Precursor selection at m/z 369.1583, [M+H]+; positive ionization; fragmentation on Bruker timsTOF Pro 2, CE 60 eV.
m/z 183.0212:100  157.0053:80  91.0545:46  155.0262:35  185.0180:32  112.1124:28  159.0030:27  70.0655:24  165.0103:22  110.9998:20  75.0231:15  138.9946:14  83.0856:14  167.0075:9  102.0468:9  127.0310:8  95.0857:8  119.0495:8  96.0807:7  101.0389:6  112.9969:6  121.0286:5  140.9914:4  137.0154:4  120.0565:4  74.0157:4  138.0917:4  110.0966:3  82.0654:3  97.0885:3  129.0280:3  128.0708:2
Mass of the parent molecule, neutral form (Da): 368.1503. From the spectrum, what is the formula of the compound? C18H25ClN2O4. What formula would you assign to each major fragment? 183.0212 C9H8ClO2+, 157.0053 C7H6ClO2+, 155.0262 C8H8ClO+, 112.1124 C7H14N+, 91.0545 C7H7+. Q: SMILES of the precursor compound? COC1CCN(C(=O)NCc2cc(Cl)c3c(c2)OCCO3)CC1(C)C.
